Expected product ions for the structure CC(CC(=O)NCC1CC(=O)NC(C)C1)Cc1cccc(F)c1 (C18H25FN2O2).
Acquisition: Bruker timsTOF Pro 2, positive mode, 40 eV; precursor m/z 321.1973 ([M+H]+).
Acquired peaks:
strong (>30%): 109.045 [C7H6F+] 126.092 [C7H12NO+]
medium (5-30%): 82.065 [C5H8N+] 143.119 [C7H15N2O+] 146.052 [C10H7F+] 161.077 [C11H10F+] 179.087 [C11H12FO+]
weak (<5%): 83.086 [C6H11+]
Collision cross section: 172.5
